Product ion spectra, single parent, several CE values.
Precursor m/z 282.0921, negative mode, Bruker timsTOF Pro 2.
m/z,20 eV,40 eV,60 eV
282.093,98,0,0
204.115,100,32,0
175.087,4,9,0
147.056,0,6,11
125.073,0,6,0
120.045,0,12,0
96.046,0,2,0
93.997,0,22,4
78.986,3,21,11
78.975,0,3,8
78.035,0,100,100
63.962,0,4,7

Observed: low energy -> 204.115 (C11H14N3O-) base peak; high energy -> 78.035 (C5H4N-) base peak.
- What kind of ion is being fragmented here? [M-H]-
- What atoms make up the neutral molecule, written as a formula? C12H17N3O3S
- In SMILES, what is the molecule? CS(=O)(=O)N1CCC(NC(=O)c2ccncc2)CC1
